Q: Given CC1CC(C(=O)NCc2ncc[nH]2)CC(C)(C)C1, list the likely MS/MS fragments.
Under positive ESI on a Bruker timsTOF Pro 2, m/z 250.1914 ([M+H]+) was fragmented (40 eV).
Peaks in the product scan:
MZ,I,annotation
69.0705,27,C5H9+
81.0453,100,C4H5N2+
83.0862,22,C6H11+
98.0718,15,C4H8N3+
125.1329,3,C9H17+
170.1537,6,C10H20NO+
CCS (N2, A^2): 169.2
